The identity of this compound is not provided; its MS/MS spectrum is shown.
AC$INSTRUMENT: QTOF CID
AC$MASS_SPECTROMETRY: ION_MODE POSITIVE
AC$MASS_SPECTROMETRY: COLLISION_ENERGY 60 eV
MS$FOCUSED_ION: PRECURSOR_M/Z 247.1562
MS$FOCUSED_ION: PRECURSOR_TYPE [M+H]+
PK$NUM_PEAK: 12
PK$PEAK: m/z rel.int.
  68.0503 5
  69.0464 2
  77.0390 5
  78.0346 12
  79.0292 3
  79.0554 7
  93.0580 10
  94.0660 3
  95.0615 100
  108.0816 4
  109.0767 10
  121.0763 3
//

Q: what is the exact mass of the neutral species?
246.1481
Ion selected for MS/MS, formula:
C13H19N4O+
Identify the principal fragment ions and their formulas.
109.0767 C6H9N2+, 95.0615 C5H7N2+, 79.0292 C4H3N2+, 78.0346 C5H4N+
Give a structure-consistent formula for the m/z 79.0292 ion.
C4H3N2+
m/z 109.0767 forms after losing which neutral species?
C7H10N2O
Formula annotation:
C13H18N4O
Double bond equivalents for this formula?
7
Which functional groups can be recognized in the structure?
pyrazole
Best-matching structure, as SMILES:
Cc1ccn(Cc2nc(C(C)C3(C)CC3)no2)n1
